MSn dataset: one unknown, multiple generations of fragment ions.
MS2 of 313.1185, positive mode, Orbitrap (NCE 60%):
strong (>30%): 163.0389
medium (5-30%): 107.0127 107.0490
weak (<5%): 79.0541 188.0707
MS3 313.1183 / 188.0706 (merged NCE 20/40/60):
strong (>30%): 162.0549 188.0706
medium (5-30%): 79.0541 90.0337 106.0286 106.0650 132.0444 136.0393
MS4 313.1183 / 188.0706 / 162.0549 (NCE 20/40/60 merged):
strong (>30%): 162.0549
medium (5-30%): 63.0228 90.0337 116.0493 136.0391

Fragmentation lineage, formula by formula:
C17H17N2O4+, minus C6H7NO2 gives C11H10NO2+, minus C2H2 gives C9H8NO2+
ADDUCT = [M+H]+
FORMULA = C17H16N2O4
SMILES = O=C(c1cccc2c1OCCO2)N1CC(Oc2ccncc2)C1
